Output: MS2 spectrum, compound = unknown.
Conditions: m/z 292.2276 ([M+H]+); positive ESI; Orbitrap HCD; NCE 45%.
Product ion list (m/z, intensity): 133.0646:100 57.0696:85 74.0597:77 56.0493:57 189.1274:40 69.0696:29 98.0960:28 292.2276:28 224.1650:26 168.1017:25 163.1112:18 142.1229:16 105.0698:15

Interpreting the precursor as [M+H]+ gives M = 292.2276 - 1.0073, i.e. 291.2203 Da.
Got 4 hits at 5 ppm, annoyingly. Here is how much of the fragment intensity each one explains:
C11H29N7S -0.7 ppm, 44%
C18H29NO2 +1.7 ppm, 100%
C15H30FNO3 -2.2 ppm, 57%
C13H30ClN5 +4.6 ppm, 51%
Fragment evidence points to C18H29NO2; deviation +1.7 ppm, 5 rings plus double bonds.
Main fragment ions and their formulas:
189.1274 C13H17O+, loss of C5H13NO
133.0646 C9H9O+, loss of C9H21NO
74.0597 C3H8NO+, loss of C15H22O
57.0696 C4H9+, loss of C14H21NO2; butyl cation
56.0493 C3H6N+, loss of C15H24O2
Substructure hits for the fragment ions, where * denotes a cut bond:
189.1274 *CC(*)COc1ccc(C(C)(C)C)cc1
74.0597 *CC(O)CN*
57.0696 *C(C)(C)C
Everything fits CC(C)(C)c1ccc(OCC(O)CNC2CCCC2)cc1, a C18H29NO2 molecule.
